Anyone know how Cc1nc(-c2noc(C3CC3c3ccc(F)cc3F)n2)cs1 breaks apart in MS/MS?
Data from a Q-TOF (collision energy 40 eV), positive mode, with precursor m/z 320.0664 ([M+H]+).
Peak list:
strong (>30%): 127.0357 [C7H5F2+] 133.0452 [C9H6F+] 153.0514 [C9H7F2+] 163.0357 181.0462
medium (5-30%): 140.0281 [C5H6N3S+] 143.0294 151.0356 [C9H5F2+] 161.0402 191.0418 [C10H5F2N2+]
weak (<5%): 180.0383
